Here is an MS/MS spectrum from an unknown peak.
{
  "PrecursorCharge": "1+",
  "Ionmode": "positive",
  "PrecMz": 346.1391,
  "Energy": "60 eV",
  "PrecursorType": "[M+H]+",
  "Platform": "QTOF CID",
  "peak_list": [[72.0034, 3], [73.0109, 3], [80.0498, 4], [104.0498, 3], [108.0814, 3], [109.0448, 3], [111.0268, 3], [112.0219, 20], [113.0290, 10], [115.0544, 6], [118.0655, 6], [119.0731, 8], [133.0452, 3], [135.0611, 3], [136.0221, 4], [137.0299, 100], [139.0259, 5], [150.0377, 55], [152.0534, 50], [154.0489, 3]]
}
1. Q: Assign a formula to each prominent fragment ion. 152.0534 C8H10NS+, 150.0377 C8H8NS+, 137.0299 C7H7NS+, 113.0290 C5H7NS+, 112.0219 C5H6NS+
2. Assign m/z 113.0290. C5H7NS+
3. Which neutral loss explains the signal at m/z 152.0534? C10H11FN2O
4. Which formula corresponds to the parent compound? C18H20FN3OS
5. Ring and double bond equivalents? 10
6. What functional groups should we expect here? urea, benzene ring, thiazole, aryl fluoride
7. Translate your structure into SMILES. Cc1csc(C(NC(=O)NC2(c3ccccc3F)CC2)C2CC2)n1
8. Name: 1-[cyclopropyl(4-methyl-1,3-thiazol-2-yl)methyl]-3-[1-(2-fluorophenyl)cyclopropyl]urea
